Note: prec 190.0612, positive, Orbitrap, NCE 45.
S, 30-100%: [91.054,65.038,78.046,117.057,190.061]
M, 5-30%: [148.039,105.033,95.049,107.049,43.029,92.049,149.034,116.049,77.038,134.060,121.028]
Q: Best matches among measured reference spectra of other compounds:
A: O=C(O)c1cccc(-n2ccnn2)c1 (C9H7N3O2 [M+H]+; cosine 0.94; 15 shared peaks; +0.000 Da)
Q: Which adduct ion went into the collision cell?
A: [M+H]+
Q: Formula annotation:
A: C9H7N3O2
Q: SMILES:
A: O=C(O)c1ccc(-n2ccnn2)cc1
